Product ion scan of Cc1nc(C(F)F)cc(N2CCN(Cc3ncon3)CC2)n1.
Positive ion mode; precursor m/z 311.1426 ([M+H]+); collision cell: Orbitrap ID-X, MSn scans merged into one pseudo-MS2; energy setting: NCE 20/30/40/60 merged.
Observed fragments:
{311.1423, 60} C13H17F2N6O+|{241.1258, 34} C11H15F2N4+|{212.0993, 100} C10H12F2N3+|{186.0836, 93} C8H10F2N3+|
{160.0680, 4} C6H8F2N3+|{143.0414, 34} C6H5F2N2+|{125.0508, 4} C6H6FN2+|{82.0650, 7} C5H8N+|
{66.0337, 9} C4H4N+|{56.0494, 5} C3H6N+|{51.0041, 6} CHF2+|{42.0338, 5} C2H4N+
